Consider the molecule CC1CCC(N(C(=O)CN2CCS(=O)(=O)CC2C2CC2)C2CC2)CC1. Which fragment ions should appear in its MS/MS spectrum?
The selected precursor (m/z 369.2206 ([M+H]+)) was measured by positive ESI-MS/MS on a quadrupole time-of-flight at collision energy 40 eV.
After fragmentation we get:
strong (>30%): 188.075 [C8H14NO2S+]
medium (5-30%): 108.081 [C7H10N+] 122.097 [C8H12N+] 123.104 [C8H13N+] 146.028 [C5H8NO2S+] 154.160 [C10H20N+]
weak (<5%): 67.055 [C5H7+] 80.050 [C5H6N+] 82.066 [C5H8N+] 92.017 [C2H6NOS+] 94.066 [C6H8N+] 95.073 [C6H9N+] 104.017 [C3H6NOS+] 120.012 [C3H6NO2S+]
